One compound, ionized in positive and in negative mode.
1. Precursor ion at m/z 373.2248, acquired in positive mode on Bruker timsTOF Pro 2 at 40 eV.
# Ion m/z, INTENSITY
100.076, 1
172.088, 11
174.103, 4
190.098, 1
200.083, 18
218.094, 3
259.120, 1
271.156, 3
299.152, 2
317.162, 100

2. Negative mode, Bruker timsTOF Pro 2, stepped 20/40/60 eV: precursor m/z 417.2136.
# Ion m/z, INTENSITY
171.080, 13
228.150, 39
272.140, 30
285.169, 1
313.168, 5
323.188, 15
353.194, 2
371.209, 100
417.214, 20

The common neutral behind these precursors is 372.2175 from 373.2248 as [M+H]+, 372.2154 from 417.2136 as [M+HCOO]-.
Question: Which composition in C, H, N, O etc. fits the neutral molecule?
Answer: C20H28N4O3
Question: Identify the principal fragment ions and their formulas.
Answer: from the [M+HCOO]- precursor, 371.209 C20H27N4O3-; 323.188 C19H23N4O-; 313.168 C17H21N4O2-; 272.140 C15H18N3O2-; 228.150 C14H18N3-
Question: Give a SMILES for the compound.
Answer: Cc1nn(C(C)(C)C)c2nc(C3CC3)cc(C(=O)N3CC(O)CC3CO)c12
